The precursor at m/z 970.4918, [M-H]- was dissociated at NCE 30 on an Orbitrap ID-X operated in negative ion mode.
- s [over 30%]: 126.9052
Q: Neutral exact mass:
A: 971.4992
Q: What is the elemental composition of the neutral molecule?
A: C20H4Cl4I4O5
Q: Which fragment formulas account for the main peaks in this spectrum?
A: 126.9052 I-
Q: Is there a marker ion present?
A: 126.9052 = iodide
Q: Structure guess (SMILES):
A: c1(I)cc2c(c(I)c1O)Oc1c(cc(I)c(O)c1I)C21OC(=O)c2c(Cl)c(Cl)c(Cl)c(Cl)c21
Q: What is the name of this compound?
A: Rose Bengal lactone
